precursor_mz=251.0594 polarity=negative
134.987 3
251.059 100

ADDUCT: [M-H]-
NEUTRAL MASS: 252.0666
CANDIDATE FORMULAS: C9H16O6S (-0.3 ppm), C5H12F4N4OS (-0.5 ppm), C12H13ClN2O2 (+0.5 ppm), C7H14Cl2N6 (+3.9 ppm), C9H14ClFN2O3 (-4.1 ppm); 10 CHNOPSFCl formulas within 5 ppm
FORMULA: C12H13ClN2O2
SMILES: CNC(=O)c1ccc(Cl)c(NC(=O)C2CC2)c1
NAME: 4-chloro-3-(cyclopropanecarbonylamino)-N-methylbenzamide
INSTRUMENT: Orbitrap ID-X
COLLISION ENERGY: NCE 20%
